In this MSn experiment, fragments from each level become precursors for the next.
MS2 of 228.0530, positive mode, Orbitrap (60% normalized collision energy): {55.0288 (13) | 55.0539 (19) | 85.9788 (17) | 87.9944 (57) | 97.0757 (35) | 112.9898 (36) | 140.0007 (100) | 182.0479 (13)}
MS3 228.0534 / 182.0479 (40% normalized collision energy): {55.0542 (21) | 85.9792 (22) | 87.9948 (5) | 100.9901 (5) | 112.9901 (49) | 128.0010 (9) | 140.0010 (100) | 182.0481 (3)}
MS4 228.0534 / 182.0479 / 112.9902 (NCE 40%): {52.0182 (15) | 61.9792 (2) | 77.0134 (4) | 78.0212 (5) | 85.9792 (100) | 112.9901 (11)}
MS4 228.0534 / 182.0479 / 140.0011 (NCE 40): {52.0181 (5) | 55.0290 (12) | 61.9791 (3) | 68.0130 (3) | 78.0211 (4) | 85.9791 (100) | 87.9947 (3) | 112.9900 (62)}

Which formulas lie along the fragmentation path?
C9H11ClN3O2+, minus CH2O2 gives C8H9ClN3+, minus C4H7N gives C4H2ClN2+
C9H11ClN3O2+, minus CH2O2 gives C8H9ClN3+, minus C3H6 gives C5H3ClN3+
Question: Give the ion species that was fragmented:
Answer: [M+H]+
Question: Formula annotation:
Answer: C9H10ClN3O2
Question: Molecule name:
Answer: 5-chloro-2-(pyrrolidin-1-yl)pyrimidine-4-carboxylic acid
Question: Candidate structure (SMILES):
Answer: O=C(O)c1nc(N2CCCC2)ncc1Cl
